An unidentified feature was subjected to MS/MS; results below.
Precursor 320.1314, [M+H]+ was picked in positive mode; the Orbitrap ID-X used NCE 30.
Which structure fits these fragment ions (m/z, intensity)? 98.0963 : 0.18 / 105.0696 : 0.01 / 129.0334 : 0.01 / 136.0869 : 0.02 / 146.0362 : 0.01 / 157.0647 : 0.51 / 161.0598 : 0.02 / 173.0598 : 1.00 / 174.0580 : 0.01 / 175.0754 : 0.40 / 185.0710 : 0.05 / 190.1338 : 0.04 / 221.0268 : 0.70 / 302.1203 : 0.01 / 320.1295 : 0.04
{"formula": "C17H21NO3S", "smiles": "COc1ccc(S(=O)(=O)N2CCCC(C)C2)c2ccccc12"}
